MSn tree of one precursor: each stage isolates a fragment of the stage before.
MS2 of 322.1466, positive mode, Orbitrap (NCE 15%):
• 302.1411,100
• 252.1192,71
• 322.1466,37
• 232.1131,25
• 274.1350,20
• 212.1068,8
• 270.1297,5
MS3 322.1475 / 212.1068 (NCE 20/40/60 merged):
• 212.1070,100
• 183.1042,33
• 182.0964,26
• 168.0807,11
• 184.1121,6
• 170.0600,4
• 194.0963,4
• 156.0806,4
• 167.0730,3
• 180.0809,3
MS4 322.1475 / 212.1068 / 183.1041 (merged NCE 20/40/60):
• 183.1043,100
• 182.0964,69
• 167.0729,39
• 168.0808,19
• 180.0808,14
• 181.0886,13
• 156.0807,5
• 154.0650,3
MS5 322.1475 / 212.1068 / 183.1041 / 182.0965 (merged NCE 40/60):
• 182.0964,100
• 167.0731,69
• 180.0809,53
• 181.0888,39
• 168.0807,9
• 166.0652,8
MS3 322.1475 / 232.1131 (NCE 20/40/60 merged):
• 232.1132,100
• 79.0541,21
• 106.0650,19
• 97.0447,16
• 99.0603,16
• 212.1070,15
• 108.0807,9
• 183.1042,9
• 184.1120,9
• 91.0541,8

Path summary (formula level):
C15H18F2N5O+, minus CH4F2N4 gives C14H14NO+, minus CHO gives C13H13N+, minus H gives C13H12N+
C15H18F2N5O+, minus CH3FN4 gives C14H15FNO+
Q: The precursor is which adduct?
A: [M+H]+
Q: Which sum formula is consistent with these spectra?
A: C15H17F2N5O
Q: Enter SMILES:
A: O=C(Nc1cccc(Cc2nn[nH]n2)c1)C1CCCC(F)(F)C1
